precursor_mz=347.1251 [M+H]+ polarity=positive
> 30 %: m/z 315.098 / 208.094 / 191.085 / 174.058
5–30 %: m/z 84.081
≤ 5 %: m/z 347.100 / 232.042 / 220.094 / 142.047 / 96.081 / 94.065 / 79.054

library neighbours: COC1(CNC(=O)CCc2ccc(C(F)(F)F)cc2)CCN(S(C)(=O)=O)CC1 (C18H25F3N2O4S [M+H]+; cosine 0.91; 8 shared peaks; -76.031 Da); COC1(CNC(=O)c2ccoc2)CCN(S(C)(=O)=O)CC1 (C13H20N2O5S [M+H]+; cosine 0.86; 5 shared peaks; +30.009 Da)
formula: C12H21F3N2O4S
fragments: 315.098 C11H18F3N2O3S+, 208.094 C9H13F3NO+, 191.085 C7H15N2O2S+, 174.058 C7H12NO2S+, 84.081 C5H10N+
diagnostic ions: 84.081 = tetrahydropyridinium (piperidine type)
smiles: COC1(CNC(=O)CCC(F)(F)F)CCN(S(C)(=O)=O)CC1
instrument: Orbitrap ID-X
collision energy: 20% (normalized)
